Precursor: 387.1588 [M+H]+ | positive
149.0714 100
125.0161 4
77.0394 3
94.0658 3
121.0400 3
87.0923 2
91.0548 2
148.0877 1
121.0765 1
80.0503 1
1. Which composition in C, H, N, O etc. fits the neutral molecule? C20H23ClN4O2
2. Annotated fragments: 149.0714 C8H9N2O+; 125.0161 C7H6Cl+; 94.0658 C6H8N+; 77.0394 C6H5+
3. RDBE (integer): 11
4. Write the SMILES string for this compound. O=C(Cc1ccc(Cl)cc1)N1CCN(C(=O)c2[nH]nc3c2CCCC3)CC1
5. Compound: 2-(4-chlorophenyl)-1-[4-(4,5,6,7-tetrahydro-2H-indazole-3-carbonyl)piperazin-1-yl]ethan-1-one
6. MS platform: Bruker timsTOF Pro 2
7. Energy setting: 60 eV
8. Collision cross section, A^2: 182.9
